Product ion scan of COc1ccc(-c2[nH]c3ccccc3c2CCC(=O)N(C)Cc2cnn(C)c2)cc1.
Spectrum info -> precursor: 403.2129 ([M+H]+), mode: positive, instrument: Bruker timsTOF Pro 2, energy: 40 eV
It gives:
BEGIN PEAKS
mz:95.0607 ab:100
mz:236.1079 ab:62
mz:330.1599 ab:15
mz:248.1080 ab:7
mz:205.0896 ab:6
mz:250.1229 ab:6
mz:262.1225 ab:4
mz:235.0986 ab:2
END PEAKS
CCS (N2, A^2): 190.1
